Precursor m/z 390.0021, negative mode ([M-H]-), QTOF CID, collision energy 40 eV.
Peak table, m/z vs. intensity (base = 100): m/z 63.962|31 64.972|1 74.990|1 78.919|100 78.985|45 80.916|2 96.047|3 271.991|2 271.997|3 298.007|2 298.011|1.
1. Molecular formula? C14H18BrNO5S
2. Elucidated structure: C1CC(NC(=O)c2cc(Br)c(OCC)c(OC)c2)CS1(=O)=O
